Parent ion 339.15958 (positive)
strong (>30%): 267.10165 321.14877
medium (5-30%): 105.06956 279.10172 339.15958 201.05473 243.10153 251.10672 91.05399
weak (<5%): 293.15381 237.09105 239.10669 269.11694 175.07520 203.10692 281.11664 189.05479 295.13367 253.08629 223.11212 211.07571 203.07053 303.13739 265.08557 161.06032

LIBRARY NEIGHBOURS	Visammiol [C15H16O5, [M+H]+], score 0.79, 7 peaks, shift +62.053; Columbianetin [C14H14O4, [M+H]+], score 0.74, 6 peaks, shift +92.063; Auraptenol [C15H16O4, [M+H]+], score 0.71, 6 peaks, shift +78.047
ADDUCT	[M+H-H2O]+
FORMULA	C21H24O5
FRAGMENTS	321.14877 C21H21O3+; 267.10165 C17H15O3+; 105.06956 C8H9+
DIAGNOSTIC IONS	91.05399 = benzyl/tropylium
RDBE	10
GROUPS	carboxylic acid; alcohol; methoxy; benzene ring
SMILES	COc1cc(CCc2ccccc2)c(C(=O)O)c2c1CC(C(C)(C)O)O2
INSTRUMENT	Orbitrap ID-X
COLLISION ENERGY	NCE 30
